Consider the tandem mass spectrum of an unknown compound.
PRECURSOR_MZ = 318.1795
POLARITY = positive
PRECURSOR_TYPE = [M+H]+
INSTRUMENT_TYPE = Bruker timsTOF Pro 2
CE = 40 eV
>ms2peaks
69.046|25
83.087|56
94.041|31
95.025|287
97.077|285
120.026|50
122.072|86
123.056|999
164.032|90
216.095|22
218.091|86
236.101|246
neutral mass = 317.1715
precursor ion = C15H23F3N3O+
fragments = 123.056 C6H7N2O+; 97.077 C5H9N2+; 95.025 C4H3N2O+
formula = C15H22F3N3O
groups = amide; pyrazole; trifluoromethyl
smiles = CCn1cc(C(=O)N(CCC(F)(F)F)C2CCCCC2)cn1
name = N-cyclohexyl-1-ethyl-N-(3,3,3-trifluoropropyl)-1H-pyrazole-4-carboxamide
